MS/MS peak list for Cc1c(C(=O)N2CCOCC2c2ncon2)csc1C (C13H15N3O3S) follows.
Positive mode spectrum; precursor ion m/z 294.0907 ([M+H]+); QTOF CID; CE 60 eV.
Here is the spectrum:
Product m/z;RA;Annotation
67.055;3.7;
70.995;2.4;
77.039;13.1;
78.047;8.1;
82.996;6.5;
85.012;4.2;
111.027;76.8;C6H7S+
139.022;100.0;C7H7OS+
CCS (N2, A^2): 233.5
